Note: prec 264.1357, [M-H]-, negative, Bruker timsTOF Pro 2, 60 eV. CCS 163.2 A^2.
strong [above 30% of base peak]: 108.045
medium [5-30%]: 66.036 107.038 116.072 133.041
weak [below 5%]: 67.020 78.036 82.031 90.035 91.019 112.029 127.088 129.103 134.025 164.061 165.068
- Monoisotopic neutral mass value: 265.1426
- What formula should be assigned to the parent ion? C13H18N3O3-
- The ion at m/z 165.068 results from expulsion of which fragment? C5H9NO
- Predicted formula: C13H19N3O3
- What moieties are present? amide, pyridine
- Please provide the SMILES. CCCN(CC(=O)NC)C(=O)c1ccc(C)[nH]c1=O
- Name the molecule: N-methyl-2-[1-(6-methyl-2-oxo-1,2-dihydropyridin-3-yl)-N-propylformamido]acetamide
